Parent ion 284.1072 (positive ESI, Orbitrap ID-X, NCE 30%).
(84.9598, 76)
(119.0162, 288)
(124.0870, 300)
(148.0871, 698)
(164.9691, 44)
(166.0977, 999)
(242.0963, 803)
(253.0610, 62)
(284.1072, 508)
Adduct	[M+H]+
Formula	C12H17N3O3S
Precursor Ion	C12H18N3O3S+
Neutral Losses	C2H2O (ketene) to 242.0963
Smiles	C1CC1c1cc(NC(C)=O)n(C2CCS(=O)(=O)C2)n1
